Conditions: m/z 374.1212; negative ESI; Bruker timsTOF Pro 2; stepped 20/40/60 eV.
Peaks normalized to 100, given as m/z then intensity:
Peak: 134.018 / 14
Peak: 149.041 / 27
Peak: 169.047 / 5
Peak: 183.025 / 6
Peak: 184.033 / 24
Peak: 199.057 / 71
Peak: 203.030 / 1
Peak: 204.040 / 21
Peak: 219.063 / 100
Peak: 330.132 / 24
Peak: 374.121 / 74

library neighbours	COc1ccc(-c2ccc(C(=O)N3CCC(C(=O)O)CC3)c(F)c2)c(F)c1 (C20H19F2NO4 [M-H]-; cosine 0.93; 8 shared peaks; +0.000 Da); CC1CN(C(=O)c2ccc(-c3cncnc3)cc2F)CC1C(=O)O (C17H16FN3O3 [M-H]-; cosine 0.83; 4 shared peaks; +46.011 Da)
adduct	[M-H]-
formula	C20H19F2NO4
fragments	330.132 C19H18F2NO2-; 219.063 C13H9F2O-; 199.057 C13H8FO-; 184.033 C12H5FO-; 149.041 C9H6FO-
groups	carboxylic acid, amide, methoxy, benzene ring, piperidine, aryl fluoride
smiles	COc1ccc(-c2ccc(C(=O)N3CCCC(C(=O)O)C3)c(F)c2)c(F)c1
name	1-{2',3-difluoro-4'-methoxy-[1,1'-biphenyl]-4-carbonyl}piperidine-3-carboxylic acid
